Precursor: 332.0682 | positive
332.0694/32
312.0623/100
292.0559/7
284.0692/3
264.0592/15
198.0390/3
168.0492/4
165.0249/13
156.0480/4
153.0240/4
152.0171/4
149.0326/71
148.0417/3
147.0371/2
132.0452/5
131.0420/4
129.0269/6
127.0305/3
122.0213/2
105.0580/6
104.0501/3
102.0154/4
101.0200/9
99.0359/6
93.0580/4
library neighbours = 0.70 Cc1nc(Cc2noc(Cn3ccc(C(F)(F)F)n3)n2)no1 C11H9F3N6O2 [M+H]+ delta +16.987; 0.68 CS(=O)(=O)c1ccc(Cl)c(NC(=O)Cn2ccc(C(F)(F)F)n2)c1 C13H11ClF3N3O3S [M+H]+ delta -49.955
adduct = [M+H]+
formula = C13H12F3N3O2S
neutral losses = FH (hydrogen fluoride) to 312.0623
smiles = CS(=O)c1cccc(NC(=O)Cn2ccc(C(F)(F)F)n2)c1
instrument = Bruker timsTOF Pro 2
collision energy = 20/40/60 eV combined
ccs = 171.3
